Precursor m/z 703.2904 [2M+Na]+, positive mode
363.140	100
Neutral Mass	340.1511
Formula	C16H19F3N4O
Precursor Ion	C32H38F6N8NaO2+
Fragments	363.140 C16H19F3N4NaO+
Instrument	Bruker timsTOF Pro 2
Collision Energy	20/40/60 eV combined
Ccs	259.7
